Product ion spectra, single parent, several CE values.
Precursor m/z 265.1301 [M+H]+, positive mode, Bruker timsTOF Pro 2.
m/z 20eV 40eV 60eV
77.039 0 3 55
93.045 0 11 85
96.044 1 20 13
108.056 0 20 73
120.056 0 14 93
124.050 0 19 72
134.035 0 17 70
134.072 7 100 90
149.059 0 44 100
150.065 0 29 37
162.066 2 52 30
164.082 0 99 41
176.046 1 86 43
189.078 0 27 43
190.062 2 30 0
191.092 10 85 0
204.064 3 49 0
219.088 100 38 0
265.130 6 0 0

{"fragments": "219.088 C10H11N4O2+; 191.092 C9H11N4O+; 190.062 C9H8N3O2+; 189.078 C9H9N4O+; 176.046 C8H6N3O2+; 164.082 C8H10N3O+; 162.066 C8H8N3O+; 134.072 C7H8N3+", "formula": "C12H16N4O3", "smiles": "Cc1noc(C2C(C)OCCN2Cc2ccon2)n1"}
